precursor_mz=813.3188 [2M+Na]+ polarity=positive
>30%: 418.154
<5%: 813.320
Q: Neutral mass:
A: 395.1645
Q: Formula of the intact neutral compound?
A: C22H22FN3O3
Q: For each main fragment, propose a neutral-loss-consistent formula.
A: 418.154 C22H22FN3NaO3+
Q: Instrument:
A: Bruker timsTOF Pro 2
Q: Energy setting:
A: 20 eV
Q: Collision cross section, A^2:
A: 276.0
